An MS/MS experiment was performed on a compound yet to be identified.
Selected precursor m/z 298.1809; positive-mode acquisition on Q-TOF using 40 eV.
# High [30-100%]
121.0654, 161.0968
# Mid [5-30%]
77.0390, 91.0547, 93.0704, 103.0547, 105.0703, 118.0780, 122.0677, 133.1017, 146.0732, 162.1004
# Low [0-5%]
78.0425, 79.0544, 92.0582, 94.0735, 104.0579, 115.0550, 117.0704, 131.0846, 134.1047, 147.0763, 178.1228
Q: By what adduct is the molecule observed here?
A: [M+H]+
Q: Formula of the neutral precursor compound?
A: C19H23NO2
Q: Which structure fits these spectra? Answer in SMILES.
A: CC(C)(C)c1ccc(C(=O)NCCc2ccc(O)cc2)cc1
